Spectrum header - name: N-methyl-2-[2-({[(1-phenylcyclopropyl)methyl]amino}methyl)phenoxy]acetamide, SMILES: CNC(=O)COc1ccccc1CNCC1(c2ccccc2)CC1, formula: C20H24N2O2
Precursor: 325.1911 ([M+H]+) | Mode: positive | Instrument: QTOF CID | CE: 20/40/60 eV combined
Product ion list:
strong (>30%): 325.1920 [C20H25N2O2+] 178.0868 [C10H12NO2+] 131.0859 [C10H11+] 107.0495 [C7H7O+] 103.0546 [C8H7+] 91.0545 [C7H7+]
medium (5-30%): 195.1134 [C10H15N2O2+] 129.0697 [C10H9+] 121.0650 [C8H9O+] 116.0623 [C9H8+] 77.0388 [C6H5+] 72.0446 [C3H6NO+]
weak (<5%): 150.0914 [C9H12NO+] 147.0439 [C9H7O2+] 115.0542 [C9H7+] 109.0650 [C7H9O+] 79.0545 [C6H7+]
CCS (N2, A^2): 177.5
